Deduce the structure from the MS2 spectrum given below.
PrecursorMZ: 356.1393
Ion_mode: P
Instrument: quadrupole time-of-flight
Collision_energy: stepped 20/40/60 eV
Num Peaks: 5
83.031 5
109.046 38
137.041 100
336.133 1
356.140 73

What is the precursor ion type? [M+H]+
Elemental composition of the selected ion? C17H18F4N3O+
Interpret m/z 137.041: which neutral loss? C9H12F3N3
Q: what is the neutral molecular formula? C17H17F4N3O
Q: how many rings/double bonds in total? 9
Resolved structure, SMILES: Cc1cc(C(=O)N2CCCC(c3ncc(C(F)(F)F)[nH]3)C2)ccc1F
